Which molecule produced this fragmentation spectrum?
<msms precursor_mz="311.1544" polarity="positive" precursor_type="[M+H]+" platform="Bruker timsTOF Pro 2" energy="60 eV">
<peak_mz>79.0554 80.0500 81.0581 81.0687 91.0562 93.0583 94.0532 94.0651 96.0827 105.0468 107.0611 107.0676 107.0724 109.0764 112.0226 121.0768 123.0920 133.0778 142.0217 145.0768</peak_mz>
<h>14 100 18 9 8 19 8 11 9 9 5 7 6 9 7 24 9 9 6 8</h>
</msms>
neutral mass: 310.1463
precursor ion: C14H23N4O2S+
fragments: 121.0768 C7H9N2+; 109.0764 C6H9N2+; 105.0468 C3H9N2S+; 94.0651 C6H8N+; 93.0583 C6H7N+; 81.0581 C5H7N+; 80.0500 C5H6N+; 79.0554 C6H7+
formula: C14H22N4O2S
rdbe: 6
groups: primary amine; sulfonamide; pyrrolidine; pyrazole
smiles: c1c(C2CC2)nn(C)c1S(=O)(=O)N1CC(N)C2(CCC2)C1
